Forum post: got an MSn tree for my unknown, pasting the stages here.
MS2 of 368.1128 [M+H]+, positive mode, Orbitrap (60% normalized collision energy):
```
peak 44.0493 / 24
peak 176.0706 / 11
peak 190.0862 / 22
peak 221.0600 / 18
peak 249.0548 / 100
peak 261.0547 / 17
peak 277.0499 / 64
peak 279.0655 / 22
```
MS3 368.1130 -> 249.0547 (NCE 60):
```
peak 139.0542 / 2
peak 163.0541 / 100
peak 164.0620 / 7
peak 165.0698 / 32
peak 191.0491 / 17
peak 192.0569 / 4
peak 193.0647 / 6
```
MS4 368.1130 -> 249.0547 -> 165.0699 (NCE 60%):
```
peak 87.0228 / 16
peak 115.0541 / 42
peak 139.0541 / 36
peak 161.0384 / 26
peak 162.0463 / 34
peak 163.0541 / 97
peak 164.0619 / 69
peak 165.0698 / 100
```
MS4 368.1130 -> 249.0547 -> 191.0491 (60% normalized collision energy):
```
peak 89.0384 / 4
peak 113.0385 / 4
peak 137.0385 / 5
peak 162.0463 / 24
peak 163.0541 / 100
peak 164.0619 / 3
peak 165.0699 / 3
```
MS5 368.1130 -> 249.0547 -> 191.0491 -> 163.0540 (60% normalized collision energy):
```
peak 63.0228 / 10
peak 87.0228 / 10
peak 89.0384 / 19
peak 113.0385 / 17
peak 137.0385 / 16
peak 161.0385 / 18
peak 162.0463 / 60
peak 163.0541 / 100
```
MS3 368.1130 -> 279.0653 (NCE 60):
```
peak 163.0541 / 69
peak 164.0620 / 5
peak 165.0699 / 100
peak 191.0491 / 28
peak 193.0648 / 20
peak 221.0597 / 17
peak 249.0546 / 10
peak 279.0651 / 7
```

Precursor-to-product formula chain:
C20H18NO6+ -(C4H9NO3)-> C16H9O3+ -(C2H2O2)-> C14H7O+ -(CO)-> C13H7+
C20H18NO6+ -(C3H7NO2)-> C17H11O4+
Formula: C20H17NO6
Smiles: CN1CCc2cc3c(cc2C1C1OC(=O)c2c1ccc1c2OCO1)OCO3
Name: bicuculline
